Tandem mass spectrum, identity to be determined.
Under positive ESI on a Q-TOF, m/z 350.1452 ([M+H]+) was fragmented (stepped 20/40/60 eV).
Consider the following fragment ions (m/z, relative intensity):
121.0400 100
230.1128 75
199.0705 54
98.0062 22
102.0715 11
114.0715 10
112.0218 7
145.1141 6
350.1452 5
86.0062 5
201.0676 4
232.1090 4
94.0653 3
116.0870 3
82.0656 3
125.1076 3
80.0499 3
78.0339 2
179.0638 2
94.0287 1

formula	C16H20FN5OS
groups	tertiary amine, urea, pyridine, pyrrolidine, thiazole
name	3-{[(2S,4S)-4-fluoro-1-[(1,3-thiazol-2-yl)methyl]pyrrolidin-2-yl]methyl}-3-methyl-1-(pyridin-3-yl)urea
smiles	CN(CC1CC(F)CN1Cc1nccs1)C(=O)Nc1cccnc1
